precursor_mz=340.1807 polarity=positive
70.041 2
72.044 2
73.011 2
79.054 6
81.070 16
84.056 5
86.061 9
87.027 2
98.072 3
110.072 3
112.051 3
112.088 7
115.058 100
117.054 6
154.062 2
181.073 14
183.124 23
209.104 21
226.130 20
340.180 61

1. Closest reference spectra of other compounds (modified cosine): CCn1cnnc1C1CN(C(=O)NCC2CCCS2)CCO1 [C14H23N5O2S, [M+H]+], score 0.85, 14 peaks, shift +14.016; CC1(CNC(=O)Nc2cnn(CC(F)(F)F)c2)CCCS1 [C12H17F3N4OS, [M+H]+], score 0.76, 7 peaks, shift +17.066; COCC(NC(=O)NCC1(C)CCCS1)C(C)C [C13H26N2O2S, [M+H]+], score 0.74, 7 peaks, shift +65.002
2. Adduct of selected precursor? [M+H]+
3. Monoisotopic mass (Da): 339.1729
4. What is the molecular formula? C15H25N5O2S
5. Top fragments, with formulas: 226.130 C9H16N5O2+; 209.104 C9H13N4O2+; 183.124 C8H15N4O+; 115.058 C6H11S+; 81.070 C6H9+
6. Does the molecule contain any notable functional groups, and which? urea, thioether, morpholine
7. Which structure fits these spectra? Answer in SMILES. CCn1cnnc1C1CN(C(=O)NCC2(C)CCCS2)CCO1
8. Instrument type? Bruker timsTOF Pro 2
9. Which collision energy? stepped 20/40/60 eV
10. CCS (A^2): 175.2
